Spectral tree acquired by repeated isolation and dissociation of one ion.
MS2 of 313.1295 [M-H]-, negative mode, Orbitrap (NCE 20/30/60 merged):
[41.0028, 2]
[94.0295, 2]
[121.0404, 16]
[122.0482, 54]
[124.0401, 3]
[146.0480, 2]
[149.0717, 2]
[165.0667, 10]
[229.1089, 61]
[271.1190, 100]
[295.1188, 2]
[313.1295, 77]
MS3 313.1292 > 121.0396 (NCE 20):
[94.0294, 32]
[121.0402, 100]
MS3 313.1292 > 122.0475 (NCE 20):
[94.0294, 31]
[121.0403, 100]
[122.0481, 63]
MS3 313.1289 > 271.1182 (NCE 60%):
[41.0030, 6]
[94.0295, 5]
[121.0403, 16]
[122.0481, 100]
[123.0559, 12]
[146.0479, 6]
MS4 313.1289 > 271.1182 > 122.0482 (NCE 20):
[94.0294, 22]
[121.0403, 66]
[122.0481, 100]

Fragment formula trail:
C16H17N4O3- -(C2H2O)-> C14H15N4O2- -(C8H9N2O)-> C6H6N2O-
{"formula": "C16H18N4O3", "smiles": "CC(=O)Nc1ccc(Oc2ccc(NC(C)=O)c(N)c2)cc1N"}
